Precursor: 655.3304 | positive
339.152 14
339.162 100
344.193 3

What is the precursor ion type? [2M+Na]+
Which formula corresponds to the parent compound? C17H21FN4O
Instrument: Bruker timsTOF Pro 2
Which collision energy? 20 eV
Collision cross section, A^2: 254.0
